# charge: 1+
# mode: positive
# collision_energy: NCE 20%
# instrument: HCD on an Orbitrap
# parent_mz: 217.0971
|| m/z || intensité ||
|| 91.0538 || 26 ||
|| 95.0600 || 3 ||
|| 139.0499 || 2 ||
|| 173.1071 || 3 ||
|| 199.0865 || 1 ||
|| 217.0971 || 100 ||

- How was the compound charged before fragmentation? [M+H]+
- Determine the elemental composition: C12H12N2O2
- Which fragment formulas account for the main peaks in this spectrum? 91.0538 C7H7+
- Class-specific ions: 91.0538 = benzyl/tropylium
- Proposed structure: Cn1ncc(C(=O)O)c1Cc1ccccc1
